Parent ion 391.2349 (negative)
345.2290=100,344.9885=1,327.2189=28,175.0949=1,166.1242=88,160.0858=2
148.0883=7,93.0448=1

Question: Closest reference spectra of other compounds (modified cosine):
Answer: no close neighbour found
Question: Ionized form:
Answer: [M+HCOO]-
Question: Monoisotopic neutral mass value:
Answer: 346.2369
Question: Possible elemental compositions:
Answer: C19H30N4O2 (-0.5 ppm), C12H30N10S (-2.5 ppm), C14H30F4N4O (+3.2 ppm), C15H26N10 (+7.2 ppm); 14 CHNOPSFCl formulas within 10 ppm
Question: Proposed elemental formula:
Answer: C19H30N4O2
Question: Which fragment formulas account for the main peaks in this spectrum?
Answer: 345.2290 C19H29N4O2-; 327.2189 C19H27N4O-; 166.1242 C10H16NO-; 148.0883 C8H10N3-
Question: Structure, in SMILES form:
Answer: Cn1cnnc1C1CC(O)C(CNC(=O)C(C2CCC2)C2CCC2)C1
Question: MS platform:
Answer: Bruker timsTOF Pro 2
Question: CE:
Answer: 40 eV
Question: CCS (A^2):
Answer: 194.4
